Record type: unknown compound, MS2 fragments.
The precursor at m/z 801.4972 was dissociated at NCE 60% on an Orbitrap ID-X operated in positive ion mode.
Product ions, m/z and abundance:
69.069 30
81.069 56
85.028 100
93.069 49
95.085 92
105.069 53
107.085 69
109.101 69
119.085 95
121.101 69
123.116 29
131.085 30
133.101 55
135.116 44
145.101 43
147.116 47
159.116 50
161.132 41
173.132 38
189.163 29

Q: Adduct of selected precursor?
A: [M+H]+
Q: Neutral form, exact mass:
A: 800.4922
Q: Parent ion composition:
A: C42H73O14+
Q: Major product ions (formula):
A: 121.101 C9H13+, 119.085 C9H11+, 109.101 C8H13+, 95.085 C7H11+, 85.028 C4H5O2+
Q: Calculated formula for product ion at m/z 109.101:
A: C8H13+
Q: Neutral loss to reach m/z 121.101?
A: C33H60O14
Q: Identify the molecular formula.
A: C42H72O14
Q: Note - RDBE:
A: 7
Q: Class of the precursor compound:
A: Lipids and lipid-like molecules > Steroids and steroid derivatives > Steroidal glycosides
Q: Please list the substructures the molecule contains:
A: alcohol; glycoside; steroid-type tetracycle
Q: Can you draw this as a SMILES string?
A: CC(CCC(O)C(C)(C)O)C1CCC2(C)C3CC=C4C(CCC(OC5OC(COC6OC(CO)C(O)C(O)C6O)C(O)C(O)C5O)C4(C)C)C3(C)C(O)CC12C
Q: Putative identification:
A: Mogroside II-A2
